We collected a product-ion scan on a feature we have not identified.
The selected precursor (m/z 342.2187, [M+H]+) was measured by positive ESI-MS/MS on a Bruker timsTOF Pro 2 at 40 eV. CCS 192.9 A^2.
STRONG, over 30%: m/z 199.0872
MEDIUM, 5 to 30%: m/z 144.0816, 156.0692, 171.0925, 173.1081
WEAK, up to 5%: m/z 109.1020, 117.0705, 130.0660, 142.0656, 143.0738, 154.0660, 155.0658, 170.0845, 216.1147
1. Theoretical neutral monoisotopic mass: 341.2103
2. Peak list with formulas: 199.0872 C12H11N2O+, 173.1081 C11H13N2+, 171.0925 C11H11N2+
3. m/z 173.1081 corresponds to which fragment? C11H13N2+
4. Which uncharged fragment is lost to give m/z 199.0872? C8H17NO
5. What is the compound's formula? C20H27N3O2
6. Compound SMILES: Cc1ccc(C(=O)NCCC2CCCCC2O)cc1-c1cnn(C)c1
